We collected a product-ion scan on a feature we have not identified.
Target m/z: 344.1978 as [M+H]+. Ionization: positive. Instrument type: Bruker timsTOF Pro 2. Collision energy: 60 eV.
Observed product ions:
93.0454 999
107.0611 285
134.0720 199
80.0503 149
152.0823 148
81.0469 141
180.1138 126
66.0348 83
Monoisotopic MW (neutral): 343.1896
Loss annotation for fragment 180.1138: C10H12O2
Determine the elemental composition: C19H25N3O3
Double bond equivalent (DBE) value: 9
What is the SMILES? CCOCc1nc(C)cc(N2CC3(CCOCC3)C2c2ccco2)n1
